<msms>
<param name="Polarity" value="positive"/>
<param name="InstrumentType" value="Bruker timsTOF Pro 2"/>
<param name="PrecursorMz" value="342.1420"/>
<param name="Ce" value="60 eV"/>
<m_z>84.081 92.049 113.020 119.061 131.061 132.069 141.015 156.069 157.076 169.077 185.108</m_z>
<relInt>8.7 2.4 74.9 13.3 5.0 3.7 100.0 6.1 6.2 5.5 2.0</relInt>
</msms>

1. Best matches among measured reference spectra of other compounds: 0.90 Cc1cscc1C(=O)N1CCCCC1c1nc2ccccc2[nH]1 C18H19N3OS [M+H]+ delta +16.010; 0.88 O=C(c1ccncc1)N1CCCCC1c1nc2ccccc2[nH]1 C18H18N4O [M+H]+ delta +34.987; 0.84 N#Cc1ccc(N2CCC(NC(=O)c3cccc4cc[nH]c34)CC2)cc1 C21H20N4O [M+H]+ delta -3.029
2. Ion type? [M+H]+
3. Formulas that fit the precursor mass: C13H22ClF6N (+0.7 ppm), C11H24N3O7P (-1.4 ppm), C19H17F2N3O (+2.2 ppm), C13H20ClN7O2 (-5.8 ppm), C15H23ClF3NO2 (-6.5 ppm); 55 CHNOPSFCl formulas within 10 ppm
4. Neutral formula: C19H17F2N3O
5. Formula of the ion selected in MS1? C19H18F2N3O+
6. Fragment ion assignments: 141.015 C7H3F2O+; 113.020 C6H3F2+; 84.081 C5H10N+
7. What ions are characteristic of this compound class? 84.081 = tetrahydropyridinium (piperidine type)
8. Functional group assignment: amide; benzene ring; piperidine; imidazole; aryl fluoride
9. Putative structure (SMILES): C1CCCN(C(=O)c2ccc(F)c(F)c2)C1c1nc2ccccc2[nH]1
